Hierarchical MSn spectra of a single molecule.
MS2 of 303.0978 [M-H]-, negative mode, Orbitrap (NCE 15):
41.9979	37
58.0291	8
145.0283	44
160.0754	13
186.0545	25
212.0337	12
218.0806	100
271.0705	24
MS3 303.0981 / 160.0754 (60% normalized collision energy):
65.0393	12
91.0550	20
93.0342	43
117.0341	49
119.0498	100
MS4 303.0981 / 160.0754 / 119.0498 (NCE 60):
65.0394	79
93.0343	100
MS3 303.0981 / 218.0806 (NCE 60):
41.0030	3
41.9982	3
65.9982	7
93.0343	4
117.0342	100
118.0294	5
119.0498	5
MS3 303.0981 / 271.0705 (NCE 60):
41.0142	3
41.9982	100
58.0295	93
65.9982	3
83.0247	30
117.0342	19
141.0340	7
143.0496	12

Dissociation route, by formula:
C15H15N2O5-, minus C3H3NO2 gives C12H12NO3-
C15H15N2O5-, minus CH4O gives C14H11N2O4-
Question: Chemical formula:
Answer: C15H16N2O5
Question: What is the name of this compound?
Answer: (Chimeric precursor selection)
Question: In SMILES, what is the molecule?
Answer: COC(=O)C1C2c3ccccc3OC1(C)NC(=O)N2C(C)=O
